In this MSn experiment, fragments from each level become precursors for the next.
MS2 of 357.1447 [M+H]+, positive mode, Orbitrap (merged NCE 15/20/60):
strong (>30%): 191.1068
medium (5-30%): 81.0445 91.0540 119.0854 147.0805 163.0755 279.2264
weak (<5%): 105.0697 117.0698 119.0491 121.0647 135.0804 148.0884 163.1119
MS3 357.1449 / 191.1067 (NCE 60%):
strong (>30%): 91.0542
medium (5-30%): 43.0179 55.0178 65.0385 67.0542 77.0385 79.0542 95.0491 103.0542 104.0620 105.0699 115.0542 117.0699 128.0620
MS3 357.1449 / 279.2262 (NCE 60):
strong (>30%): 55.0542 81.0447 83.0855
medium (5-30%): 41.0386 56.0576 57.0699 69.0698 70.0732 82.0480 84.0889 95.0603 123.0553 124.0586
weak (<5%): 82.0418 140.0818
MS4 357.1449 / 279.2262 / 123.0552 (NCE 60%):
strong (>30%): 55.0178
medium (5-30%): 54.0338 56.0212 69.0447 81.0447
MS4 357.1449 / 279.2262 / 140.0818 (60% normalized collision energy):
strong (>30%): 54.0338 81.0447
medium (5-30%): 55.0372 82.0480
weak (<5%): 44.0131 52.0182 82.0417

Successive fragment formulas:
C19H21N2O5+, minus C7H6N2O3 gives C12H15O2+
formula	C19H20N2O5
smiles	CCOc1cc2c(cc1CNC(=O)c1cccc(C(=O)O)n1)OC(C)C2
